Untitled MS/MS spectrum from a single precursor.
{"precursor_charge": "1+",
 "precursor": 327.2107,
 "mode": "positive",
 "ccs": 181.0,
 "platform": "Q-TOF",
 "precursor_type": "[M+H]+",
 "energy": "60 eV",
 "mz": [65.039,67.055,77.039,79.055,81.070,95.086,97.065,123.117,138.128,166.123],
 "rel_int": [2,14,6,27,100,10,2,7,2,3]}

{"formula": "C17H30N2O2S", "smiles": "N(CC1(SC)CCOCC1)C(=O)N1C(C)CC2CCCCC21"}
